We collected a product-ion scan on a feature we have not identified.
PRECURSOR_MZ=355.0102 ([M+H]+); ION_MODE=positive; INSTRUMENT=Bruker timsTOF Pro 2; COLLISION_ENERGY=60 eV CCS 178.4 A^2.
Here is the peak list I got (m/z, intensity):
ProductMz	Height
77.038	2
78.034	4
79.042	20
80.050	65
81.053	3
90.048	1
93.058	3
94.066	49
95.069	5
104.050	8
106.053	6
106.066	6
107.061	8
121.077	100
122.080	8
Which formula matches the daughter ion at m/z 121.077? C7H9N2+. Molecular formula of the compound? C14H15BrN2O2S. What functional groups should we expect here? sulfonamide, benzene ring, pyridine, aryl bromide. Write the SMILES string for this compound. Cc1cc(Br)cc(S(=O)(=O)NC(C)c2ccncc2)c1.
